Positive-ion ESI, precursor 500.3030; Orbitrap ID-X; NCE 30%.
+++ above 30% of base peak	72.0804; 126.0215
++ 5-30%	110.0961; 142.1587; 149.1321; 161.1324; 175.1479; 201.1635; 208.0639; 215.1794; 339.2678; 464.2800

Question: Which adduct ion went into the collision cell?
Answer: [M+H]+
Question: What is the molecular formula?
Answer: C26H45NO6S
Question: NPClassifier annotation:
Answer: Terpenoids / Steroids
Question: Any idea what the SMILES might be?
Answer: CC(CCC(=O)NCCS(=O)(=O)O)C1CCC2C3C(O)CC4CC(O)CCC4(C)C3CCC12C
